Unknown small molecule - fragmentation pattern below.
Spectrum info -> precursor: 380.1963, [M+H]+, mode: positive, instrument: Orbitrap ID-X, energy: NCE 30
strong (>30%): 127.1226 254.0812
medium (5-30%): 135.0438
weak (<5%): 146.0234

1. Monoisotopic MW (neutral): 379.1896
2. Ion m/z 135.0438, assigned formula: C8H7O2+
3. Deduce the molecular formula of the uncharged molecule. C22H25N3O3
4. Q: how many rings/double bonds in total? 12
5. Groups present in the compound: amide; methoxy; tertiary amine; benzene ring; piperazine; pyrrolidine
6. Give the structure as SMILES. COc1ccc(C(=O)Nc2ccccc2C(=O)N2CCN3CCCC3C2)cc1
